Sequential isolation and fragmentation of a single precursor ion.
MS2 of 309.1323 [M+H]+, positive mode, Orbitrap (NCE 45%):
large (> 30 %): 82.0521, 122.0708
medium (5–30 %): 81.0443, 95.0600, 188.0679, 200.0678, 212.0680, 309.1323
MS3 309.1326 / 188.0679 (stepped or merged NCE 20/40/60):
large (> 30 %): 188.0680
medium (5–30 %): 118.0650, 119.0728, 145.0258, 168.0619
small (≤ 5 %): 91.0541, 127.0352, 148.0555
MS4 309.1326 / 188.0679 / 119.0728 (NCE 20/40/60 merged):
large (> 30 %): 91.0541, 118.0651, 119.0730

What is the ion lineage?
C15H16F3N4+, minus C6H7N3 gives C9H9F3N+, minus CF3 gives C8H9N+
Formula	C15H15F3N4
Smiles	FC(F)(F)c1cccc(N2CCN(c3cnccn3)CC2)c1
Name	2-{4-[3-(trifluoromethyl)phenyl]piperazin-1-yl}pyrazine
